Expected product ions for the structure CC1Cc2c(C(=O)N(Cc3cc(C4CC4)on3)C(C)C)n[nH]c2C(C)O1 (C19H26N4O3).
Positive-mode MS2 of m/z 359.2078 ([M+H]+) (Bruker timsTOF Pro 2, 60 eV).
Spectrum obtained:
179.0823 32 C9H11N2O2+
135.0559 100 C7H7N2O+
80.0498 4 C5H6N+
77.0387 9
67.0179 15 C4H3O+
